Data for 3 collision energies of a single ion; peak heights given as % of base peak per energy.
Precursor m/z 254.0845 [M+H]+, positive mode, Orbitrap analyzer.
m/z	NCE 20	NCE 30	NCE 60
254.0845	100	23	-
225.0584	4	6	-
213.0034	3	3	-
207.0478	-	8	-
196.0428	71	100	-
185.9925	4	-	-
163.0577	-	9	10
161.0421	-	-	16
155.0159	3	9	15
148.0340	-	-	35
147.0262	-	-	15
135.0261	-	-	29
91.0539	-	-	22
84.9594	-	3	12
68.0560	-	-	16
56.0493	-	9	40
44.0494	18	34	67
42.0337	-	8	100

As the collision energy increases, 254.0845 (C12H16NO3S+) gives way to 42.0337 (C2H4N+) as the dominant ion.
FRAGMENTS: 196.0428 C9H10NO2S+, 163.0577 C10H11S+, 161.0421 C10H9S+, 155.0159 C7H7O2S+, 148.0340 C9H8S+, 147.0262 C9H7S+, 135.0261 C8H7S+, 91.0539 C7H7+
FORMULA: C12H15NO3S
SMILES: O=C(O)c1cc2c(s1)CCOC21CCNCC1
NAME: 6',7'-dihydrospiro[piperidine-4,4'-thieno[3,2-c]pyran]-2'-carboxylic acid
